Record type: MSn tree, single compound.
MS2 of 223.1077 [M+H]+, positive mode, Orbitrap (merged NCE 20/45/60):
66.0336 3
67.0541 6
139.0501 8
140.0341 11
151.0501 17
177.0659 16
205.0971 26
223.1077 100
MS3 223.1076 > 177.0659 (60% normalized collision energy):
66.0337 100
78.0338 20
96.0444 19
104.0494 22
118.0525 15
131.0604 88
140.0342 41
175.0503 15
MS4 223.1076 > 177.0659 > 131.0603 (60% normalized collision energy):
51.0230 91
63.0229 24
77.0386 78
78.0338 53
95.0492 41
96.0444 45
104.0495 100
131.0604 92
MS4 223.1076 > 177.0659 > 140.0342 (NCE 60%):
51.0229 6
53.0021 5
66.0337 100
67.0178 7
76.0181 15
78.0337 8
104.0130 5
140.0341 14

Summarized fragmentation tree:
C11H15N2O3+ -(C2H6O)-> C9H9N2O2+ -(CH2O2)-> C8H7N2+
formula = C11H14N2O3
smiles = O=C(O)c1ccnc(N2CCCC2CO)c1
name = 2-[2-(hydroxymethyl)pyrrolidin-1-yl]pyridine-4-carboxylic acid
